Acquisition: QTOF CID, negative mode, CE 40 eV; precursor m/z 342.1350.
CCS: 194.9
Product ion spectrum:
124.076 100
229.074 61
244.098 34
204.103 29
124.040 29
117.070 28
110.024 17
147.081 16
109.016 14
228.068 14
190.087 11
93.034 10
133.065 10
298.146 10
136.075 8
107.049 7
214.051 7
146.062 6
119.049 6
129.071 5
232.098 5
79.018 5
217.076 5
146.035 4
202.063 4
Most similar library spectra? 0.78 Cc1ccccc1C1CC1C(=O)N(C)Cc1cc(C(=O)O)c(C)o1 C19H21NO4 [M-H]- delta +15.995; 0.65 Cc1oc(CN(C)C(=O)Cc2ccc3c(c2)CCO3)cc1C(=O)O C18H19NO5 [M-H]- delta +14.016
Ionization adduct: [M-H]-
Molecular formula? C19H21NO5
Exercise: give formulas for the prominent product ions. 204.103 C12H14NO2-; 124.076 C7H10NO-; 124.040 C6H6NO2-
Identify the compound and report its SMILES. COc1cccc(C2CC2C(=O)N(C)Cc2cc(C(=O)O)c(C)o2)c1
